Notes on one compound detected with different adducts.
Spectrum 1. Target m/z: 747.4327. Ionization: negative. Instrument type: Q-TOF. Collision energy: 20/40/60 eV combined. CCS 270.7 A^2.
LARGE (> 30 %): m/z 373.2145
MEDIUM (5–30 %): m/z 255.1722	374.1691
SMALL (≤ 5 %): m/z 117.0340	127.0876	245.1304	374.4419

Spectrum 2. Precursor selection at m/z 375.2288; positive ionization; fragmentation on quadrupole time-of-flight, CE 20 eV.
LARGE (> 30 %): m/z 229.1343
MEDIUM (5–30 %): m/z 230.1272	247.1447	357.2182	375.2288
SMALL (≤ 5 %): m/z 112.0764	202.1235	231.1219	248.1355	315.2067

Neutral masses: 374.2200 from 747.4327 as [2M-H]-; 374.2215 from 375.2288 as [M+H]+.
FORMULA: C21H30N2O4
FRAGMENTS: from the [M+H]+ precursor, 357.2182 C21H29N2O3+, 247.1447 C14H19N2O2+, 229.1343 C14H17N2O+, 112.0764 C6H10NO+
NAME: 3-ethyl-3-{[1-(2-phenylacetyl)piperidin-3-yl]formamido}pentanoic acid
SMILES: C(C(=O)N1CCCC(C(=O)NC(CC)(CC)CC(=O)O)C1)c1ccccc1
